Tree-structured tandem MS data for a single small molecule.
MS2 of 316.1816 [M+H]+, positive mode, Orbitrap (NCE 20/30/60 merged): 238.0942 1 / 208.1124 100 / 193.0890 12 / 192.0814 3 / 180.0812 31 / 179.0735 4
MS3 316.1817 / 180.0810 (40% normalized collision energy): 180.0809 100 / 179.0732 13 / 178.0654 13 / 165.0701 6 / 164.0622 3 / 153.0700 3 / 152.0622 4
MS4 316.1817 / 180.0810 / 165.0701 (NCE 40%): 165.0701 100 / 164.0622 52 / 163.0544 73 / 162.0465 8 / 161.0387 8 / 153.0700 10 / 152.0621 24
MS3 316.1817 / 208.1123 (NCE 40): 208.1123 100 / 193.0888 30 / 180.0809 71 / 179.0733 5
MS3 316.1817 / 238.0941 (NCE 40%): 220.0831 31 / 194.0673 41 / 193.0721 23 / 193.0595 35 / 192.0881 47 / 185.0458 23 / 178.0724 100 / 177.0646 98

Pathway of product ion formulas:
C21H22N3+, minus C8H12N2 gives C13H10N+, minus HN gives C13H9+
C21H22N3+, minus C6H8N2 gives C15H14N+
{"formula": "C21H21N3", "name": "cmp-5", "smiles": "CCn1c2ccccc2c2cc(CNCc3ccccn3)ccc21"}
